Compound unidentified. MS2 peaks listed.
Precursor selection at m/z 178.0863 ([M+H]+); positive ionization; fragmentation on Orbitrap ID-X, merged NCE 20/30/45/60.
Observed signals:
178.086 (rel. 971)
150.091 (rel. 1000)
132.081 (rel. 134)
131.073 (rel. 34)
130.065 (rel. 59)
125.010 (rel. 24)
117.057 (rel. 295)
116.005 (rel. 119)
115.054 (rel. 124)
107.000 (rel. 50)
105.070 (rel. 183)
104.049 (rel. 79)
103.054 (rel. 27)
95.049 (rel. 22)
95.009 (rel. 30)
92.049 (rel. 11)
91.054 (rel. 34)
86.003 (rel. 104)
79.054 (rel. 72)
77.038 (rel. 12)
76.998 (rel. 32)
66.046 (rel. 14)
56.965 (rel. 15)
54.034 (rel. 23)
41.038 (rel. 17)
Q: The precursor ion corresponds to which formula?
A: C10H12NO2+
Q: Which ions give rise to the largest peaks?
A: 150.091 C9H12NO+, 132.081 C9H10N+, 117.057 C8H7N+
Q: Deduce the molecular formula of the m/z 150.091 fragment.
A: C9H12NO+
Q: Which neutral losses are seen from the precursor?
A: CO (carbon monoxide) to 150.091; CH2O2 (formic acid (or H2O + CO)) to 132.081
Q: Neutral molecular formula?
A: C10H11NO2
Q: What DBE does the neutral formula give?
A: 6
Q: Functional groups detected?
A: carboxylic acid, pyridine
Q: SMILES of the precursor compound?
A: O=C(O)c1ccc2c(n1)CCCC2
